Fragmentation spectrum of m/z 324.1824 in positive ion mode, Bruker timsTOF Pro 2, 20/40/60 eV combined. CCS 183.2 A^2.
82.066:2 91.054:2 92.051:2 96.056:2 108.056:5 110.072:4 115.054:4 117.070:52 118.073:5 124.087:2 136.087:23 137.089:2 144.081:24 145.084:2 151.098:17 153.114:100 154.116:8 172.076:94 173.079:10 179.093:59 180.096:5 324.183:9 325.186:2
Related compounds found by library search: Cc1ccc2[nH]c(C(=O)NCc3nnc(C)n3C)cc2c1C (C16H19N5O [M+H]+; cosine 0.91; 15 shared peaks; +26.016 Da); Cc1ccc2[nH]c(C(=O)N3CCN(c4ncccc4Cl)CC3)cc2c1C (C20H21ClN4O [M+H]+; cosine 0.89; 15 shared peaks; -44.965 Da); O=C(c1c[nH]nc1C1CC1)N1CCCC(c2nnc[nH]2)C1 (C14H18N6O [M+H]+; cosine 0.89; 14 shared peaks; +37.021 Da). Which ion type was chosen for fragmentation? [M+H]+. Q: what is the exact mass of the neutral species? 323.1746. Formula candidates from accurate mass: C18H21N5O (+1.6 ppm), C15H22FN5O2 (-1.9 ppm), C13H21F4N5 (+5.6 ppm), C15H31ClNO2P (-9.2 ppm), C16H31Cl2NO (-9.7 ppm); 23 CHNOPSFCl formulas within 10 ppm. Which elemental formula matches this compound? C18H21N5O. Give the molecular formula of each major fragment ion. 179.093 C8H11N4O+; 172.076 C11H10NO+; 153.114 C7H13N4+; 144.081 C10H10N+; 136.087 C7H10N3+. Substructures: amide, benzene ring, indole, piperidine. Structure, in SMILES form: Cc1ccc2[nH]c(C(=O)N3CCC(c4nnc[nH]4)CC3)cc2c1C.
